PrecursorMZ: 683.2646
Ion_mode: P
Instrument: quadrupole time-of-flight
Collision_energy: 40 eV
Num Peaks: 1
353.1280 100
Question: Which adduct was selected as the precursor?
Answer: [2M+Na]+
Question: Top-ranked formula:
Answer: C18H19FN2O3
